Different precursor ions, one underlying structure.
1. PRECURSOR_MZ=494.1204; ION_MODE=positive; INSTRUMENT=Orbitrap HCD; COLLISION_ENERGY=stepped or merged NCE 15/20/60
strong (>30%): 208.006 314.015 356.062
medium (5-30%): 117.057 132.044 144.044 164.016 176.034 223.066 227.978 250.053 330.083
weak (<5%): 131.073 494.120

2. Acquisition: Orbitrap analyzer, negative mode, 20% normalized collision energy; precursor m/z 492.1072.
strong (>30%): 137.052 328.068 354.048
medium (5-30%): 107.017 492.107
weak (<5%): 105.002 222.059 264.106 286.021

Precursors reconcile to 493.1131 from 494.1204 as [M+H]+, 493.1145 from 492.1072 as [M-H]-.
1. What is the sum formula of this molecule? C22H24FN3O5S2
2. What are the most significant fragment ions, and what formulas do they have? from the [M-H]- precursor, 354.048 C15H16NO5S2-; 328.068 C14H18NO4S2-; 286.021 C11H12NO4S2-; 137.052 C7H6FN2-; 107.017 C3H7O2S-
3. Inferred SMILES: c1(S(=O)(=O)CCC)c(S(=O)(=O)CCC)c2ccccn2c1C(=O)NN=Cc1cccc(F)c1
